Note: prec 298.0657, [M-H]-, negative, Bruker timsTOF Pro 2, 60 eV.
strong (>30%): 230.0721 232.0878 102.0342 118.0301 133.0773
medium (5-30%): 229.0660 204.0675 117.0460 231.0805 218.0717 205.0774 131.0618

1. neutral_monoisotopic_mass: 299.0728
2. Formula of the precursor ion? C15H12N3O2S-
3. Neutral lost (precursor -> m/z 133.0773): C7H3NO2S
4. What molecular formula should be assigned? C15H13N3O2S
5. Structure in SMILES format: N#Cc1cccc(S(=O)(=O)Nc2ccc3c(c2)CCN3)c1
